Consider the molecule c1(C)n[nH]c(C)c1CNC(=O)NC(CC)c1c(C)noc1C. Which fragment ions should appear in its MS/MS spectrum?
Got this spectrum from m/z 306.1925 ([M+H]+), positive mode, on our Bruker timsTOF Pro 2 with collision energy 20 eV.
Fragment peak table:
97.0770 60
109.0770 60
138.0921 18
152.0828 18
169.1092 3
181.0978 9
209.1404 2
210.1243 6
306.1929 100
Collision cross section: 168.0
